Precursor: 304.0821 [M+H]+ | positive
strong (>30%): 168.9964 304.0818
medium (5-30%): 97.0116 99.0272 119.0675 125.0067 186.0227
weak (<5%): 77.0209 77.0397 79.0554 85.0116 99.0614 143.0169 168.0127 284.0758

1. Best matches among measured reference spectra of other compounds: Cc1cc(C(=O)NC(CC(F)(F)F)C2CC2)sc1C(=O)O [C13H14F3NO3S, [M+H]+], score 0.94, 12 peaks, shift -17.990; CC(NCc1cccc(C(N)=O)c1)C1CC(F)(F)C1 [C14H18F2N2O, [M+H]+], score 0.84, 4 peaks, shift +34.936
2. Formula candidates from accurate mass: C8H19ClN3O5P (-0.9 ppm), C15H13NO6 (+1.8 ppm), C13H15F2NO3S (+2.5 ppm), C9H22NO4PS2 (+6.7 ppm), C15H14ClN3O2 (-8.7 ppm); 47 CHNOPSFCl formulas within 10 ppm
3. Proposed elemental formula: C13H15F2NO3S
4. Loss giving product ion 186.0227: C6H8F2
5. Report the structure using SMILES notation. C=CCC(C)(NC(=O)c1cc(C)c(C(=O)O)s1)C(F)F
6. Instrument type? Bruker timsTOF Pro 2
7. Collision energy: 20/40/60 eV combined
8. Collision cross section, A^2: 164.6
